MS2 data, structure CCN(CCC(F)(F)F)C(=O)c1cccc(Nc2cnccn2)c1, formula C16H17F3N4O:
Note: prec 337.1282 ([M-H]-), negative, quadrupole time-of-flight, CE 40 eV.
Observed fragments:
abundant (above 30% of base peak) | 170.0726 241.1100
less abundant (5-30%) | 94.0418 168.0568 169.0646 195.0677 214.0979 223.0993 239.0940 249.0773 253.1094 277.1097 297.1159 317.1225
low abundance (below 5%) | 143.0605 188.0839 196.0879 223.0631 261.0786 337.1274
Ion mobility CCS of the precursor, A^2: 175.4
